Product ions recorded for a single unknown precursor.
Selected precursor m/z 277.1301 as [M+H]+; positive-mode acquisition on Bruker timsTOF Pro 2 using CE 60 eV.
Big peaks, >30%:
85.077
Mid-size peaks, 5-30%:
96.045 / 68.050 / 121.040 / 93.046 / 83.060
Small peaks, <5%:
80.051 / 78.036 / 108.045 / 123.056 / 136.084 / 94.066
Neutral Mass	276.1222
Precursor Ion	C13H17N4O3+
Fragments	96.045 C5H6NO+, 85.077 C4H9N2+, 68.050 C4H6N+
Formula	C13H16N4O3
Rdbe	8
Groups	amide; primary amine; pyrrolidine; furan
Smiles	Cc1ccc(-c2noc(C3(N)CCN(C(C)=O)C3)n2)o1
